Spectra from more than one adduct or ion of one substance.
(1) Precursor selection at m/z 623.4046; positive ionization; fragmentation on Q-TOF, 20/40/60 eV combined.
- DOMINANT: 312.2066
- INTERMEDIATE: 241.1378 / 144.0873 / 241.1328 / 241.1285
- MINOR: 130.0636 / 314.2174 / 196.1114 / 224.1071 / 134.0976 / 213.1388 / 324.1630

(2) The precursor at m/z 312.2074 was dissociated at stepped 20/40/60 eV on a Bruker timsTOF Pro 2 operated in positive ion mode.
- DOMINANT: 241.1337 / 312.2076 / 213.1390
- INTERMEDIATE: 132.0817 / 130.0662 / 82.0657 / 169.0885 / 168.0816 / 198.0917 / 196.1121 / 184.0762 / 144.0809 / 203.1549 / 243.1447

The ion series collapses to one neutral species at 311.1987 from 623.4046 as [2M+H]+; 311.2001 from 312.2074 as [M+H]+.
- What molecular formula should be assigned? C19H25N3O
- Which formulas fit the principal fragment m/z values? from the [M+H]+ precursor, 241.1337 C15H17N2O+, 213.1390 C14H17N2+, 132.0817 C9H10N+, 130.0662 C9H8N+, 82.0657 C5H8N+
- Inferred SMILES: O=C(N1CCc2c(CN3CCCC3)cccc21)C12CC1CCN2
